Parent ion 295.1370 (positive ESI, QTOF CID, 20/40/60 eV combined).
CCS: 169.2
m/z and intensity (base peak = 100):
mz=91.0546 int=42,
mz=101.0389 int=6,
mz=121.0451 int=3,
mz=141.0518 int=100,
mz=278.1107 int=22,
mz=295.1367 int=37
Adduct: [M+H]+
Candidate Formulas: C16H20ClFN2 (-0.6 ppm), C14H16F2N4O (+1.7 ppm), C16H22O3S (+2.6 ppm), C14H19FN4S (-5.9 ppm), C10H23N4O2PS (+6.1 ppm); 25 CHNOPSFCl formulas within 10 ppm
Formula: C14H16F2N4O
Fragments: 278.1107 C14H14F2N3O+, 141.0518 C8H7F2+, 91.0546 C7H7+
Name: 1-{[4-(difluoromethyl)phenyl]methyl}-5-propyl-1H-1,2,4-triazole-3-carboxamide
Smiles: CCCc1nc(C(N)=O)nn1Cc1ccc(C(F)F)cc1
